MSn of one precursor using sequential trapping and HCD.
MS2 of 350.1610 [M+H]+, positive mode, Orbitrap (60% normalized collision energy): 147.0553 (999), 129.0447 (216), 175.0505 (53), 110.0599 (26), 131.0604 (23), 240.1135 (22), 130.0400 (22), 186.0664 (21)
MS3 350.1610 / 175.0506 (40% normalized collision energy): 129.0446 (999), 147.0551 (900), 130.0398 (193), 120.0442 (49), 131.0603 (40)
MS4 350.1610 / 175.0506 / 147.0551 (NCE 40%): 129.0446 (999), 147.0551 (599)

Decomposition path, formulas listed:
C19H20N5O2+, minus C10H13N3 gives C9H7N2O2+, minus CO gives C8H7N2O+
Formula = C19H19N5O2
Smiles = Cc1ccc(OC2CCCN(C(=O)c3cnc4ccccc4n3)C2)nn1
